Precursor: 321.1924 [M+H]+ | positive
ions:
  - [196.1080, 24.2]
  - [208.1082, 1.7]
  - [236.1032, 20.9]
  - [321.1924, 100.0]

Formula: C16H24N4O3
Fragments: 236.1032 C11H14N3O3+, 196.1080 C9H14N3O2+
Groups: amide, morpholine, pyrimidine
Smiles: Cc1cc(=O)n(CC(=O)NC2CCCC2)c(N2CCOCC2)n1
Instrument: Orbitrap ID-X
Collision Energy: 20% (normalized)
